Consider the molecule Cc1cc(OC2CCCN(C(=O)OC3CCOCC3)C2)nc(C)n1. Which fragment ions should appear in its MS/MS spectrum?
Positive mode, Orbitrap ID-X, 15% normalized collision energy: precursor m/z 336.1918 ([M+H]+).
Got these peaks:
30-100%	212.1281 [C11H18NO3+] 128.0704 [C6H10NO2+]
5-30%	336.1914 [C17H26N3O4+] 125.0708 [C6H9N2O+]
0-5%	209.1283 168.1383 [C10H18NO+] 84.0806 [C5H10N+]
